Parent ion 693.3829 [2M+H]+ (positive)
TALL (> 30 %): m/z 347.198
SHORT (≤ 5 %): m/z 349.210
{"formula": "C19H26N2O4", "fragments": "347.198 C19H27N2O4+", "instrument": "Bruker timsTOF Pro 2", "collision_energy": "20 eV", "ccs": "269.4"}
